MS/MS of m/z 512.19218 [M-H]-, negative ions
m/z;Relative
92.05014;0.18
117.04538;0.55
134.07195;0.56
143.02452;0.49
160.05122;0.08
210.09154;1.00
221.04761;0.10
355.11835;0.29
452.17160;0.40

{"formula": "C28H27N5O5", "class": "Anilides", "name": "Avoralstat", "smiles": "C=Cc1cc(C(=O)Nc2ccc(C(=N)N)cc2)c(-c2ccc(C(=O)NCC3CC3)nc2C(=O)O)cc1OC", "instrument": "Orbitrap ID-X", "collision_energy": "NCE 60"}
